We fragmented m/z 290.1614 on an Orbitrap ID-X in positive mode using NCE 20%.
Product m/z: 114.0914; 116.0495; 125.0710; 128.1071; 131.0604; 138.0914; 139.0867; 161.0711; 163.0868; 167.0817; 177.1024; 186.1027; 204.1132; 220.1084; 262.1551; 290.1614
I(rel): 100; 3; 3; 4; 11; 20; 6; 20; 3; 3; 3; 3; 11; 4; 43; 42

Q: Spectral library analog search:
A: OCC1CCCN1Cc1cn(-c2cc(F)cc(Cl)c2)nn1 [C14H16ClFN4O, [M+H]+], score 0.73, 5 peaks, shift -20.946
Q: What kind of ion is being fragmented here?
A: [M+H]+
Q: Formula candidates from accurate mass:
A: C14H19N5O2 (+0.9 ppm), C9H22F3N5S (-2.3 ppm), C14H27NOS2 (+2.5 ppm), C11H20FN5O3 (-3.1 ppm); 7 CHNOPSFCl formulas within 5 ppm
Q: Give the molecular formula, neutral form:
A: C14H19N5O2
Q: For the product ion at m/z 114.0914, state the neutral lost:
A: C8H8N4O
Q: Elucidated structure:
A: CC1COCCN1Cc1cn(-c2ccnc(CO)c2)nn1
